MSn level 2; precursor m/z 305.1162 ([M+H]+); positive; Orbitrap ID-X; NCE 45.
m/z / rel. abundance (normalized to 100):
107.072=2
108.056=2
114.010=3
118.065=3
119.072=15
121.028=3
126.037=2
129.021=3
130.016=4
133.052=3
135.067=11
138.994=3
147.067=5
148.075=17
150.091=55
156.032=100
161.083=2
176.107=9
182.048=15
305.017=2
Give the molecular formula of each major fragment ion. 182.048 C8H9ClN3+, 156.032 C6H7ClN3+, 150.091 C9H12NO+, 148.075 C9H10NO+, 119.072 C8H9N+. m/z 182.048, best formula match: C8H9ClN3+. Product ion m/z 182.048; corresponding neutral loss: C7H9NO. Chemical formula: C15H17ClN4O. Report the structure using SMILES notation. c1c(OC)cccc1N1CCN(c2ncc(Cl)cn2)CC1.
